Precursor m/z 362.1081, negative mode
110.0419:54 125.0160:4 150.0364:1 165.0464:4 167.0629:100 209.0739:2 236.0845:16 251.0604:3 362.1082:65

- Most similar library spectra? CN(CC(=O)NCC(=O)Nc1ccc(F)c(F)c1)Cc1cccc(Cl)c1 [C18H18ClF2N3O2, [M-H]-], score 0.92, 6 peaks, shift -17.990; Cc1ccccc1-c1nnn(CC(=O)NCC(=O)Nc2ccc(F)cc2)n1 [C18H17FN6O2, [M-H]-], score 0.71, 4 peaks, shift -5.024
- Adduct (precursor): [M-H]-
- What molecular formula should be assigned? C18H19ClFN3O2
- Can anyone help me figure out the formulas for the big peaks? 167.0629 C8H8FN2O-, 165.0464 C8H6FN2O-, 125.0160 C7H6Cl-, 110.0419 C6H5FN-
- Functional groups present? amide, tertiary amine, benzene ring, aryl fluoride, aryl chloride
- Report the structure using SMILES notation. CN(CC(=O)NCC(=O)Nc1ccc(F)cc1)Cc1ccccc1Cl
- Can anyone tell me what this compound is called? 2-{[(2-chlorophenyl)methyl](methyl)amino}-N-{[(4-fluorophenyl)carbamoyl]methyl}acetamide
- Instrument: Bruker timsTOF Pro 2
- CE: stepped 20/40/60 eV
- Collision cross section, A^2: 186.2
